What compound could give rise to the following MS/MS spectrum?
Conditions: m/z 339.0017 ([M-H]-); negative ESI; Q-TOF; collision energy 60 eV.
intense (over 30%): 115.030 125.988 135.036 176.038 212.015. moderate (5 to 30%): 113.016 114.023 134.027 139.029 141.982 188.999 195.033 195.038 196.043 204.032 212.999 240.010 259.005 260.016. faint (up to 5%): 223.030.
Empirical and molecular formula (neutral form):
C14H10ClFN2O3S
SMILES:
O(C)c1ccc(S(=O)(=O)Nc2ccc(C#N)cc2F)cc1Cl
